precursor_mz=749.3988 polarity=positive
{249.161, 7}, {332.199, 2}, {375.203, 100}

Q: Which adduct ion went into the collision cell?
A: [2M+H]+
Q: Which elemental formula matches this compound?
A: C19H26N4O4
Q: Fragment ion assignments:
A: 249.161 C14H21N2O2+
Q: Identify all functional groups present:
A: amide, urea, benzene ring, piperazine
Q: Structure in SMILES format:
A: Cc1cc(C)cc(OCC(=O)N2CCN(C(=O)C3(NC(N)=O)CC3)CC2)c1
Q: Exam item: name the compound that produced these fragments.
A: (1-{4-[2-(3,5-dimethylphenoxy)acetyl]piperazine-1-carbonyl}cyclopropyl)urea
Q: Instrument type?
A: Bruker timsTOF Pro 2
Q: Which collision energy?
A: 20 eV
Q: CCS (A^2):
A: 259.6
